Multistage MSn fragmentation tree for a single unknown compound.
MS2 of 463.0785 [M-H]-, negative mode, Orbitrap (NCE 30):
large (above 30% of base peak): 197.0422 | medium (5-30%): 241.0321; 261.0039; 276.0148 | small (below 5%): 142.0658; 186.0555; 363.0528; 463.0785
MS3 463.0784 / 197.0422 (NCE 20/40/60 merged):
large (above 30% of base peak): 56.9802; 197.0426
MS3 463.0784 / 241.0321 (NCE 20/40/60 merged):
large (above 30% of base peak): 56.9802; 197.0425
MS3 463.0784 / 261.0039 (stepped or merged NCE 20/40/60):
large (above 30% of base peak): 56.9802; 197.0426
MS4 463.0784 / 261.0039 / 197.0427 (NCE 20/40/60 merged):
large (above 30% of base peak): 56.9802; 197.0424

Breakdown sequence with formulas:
C24H19N2O4S2-, minus C11H10N2O2 gives C13H9O2S2-, minus O2S gives C13H9S-
{"formula": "C24H20N2O4S2", "class": "Amino acids, peptides, and analogues", "smiles": "Cc1ccc(C#Cc2ccc(S(=O)(=O)NC(Cc3c[nH]c4ccccc34)C(=O)O)s2)cc1"}
